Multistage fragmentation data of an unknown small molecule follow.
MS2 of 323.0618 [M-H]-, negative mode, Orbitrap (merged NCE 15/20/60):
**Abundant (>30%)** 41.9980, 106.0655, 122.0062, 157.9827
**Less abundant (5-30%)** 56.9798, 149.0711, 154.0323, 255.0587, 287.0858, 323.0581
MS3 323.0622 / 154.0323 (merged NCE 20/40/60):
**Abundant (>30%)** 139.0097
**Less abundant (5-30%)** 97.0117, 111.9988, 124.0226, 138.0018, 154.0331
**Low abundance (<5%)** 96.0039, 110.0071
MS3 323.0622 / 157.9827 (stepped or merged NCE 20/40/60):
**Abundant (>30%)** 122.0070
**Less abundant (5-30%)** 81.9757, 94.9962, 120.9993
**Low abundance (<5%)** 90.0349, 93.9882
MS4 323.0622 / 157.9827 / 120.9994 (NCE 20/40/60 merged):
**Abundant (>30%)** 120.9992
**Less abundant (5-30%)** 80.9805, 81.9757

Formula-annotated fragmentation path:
C15H16ClN2O2S-, minus C8H8ClNO gives C7H8NOS-
C15H16ClN2O2S-, minus C9H11NO2 gives C6H5ClNS-, minus ClH2 gives C6H3NS-
Question: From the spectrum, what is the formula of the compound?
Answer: C15H17ClN2O2S
Question: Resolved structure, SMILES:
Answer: COC(CNC(=O)Nc1ccccc1C)c1ccc(Cl)s1
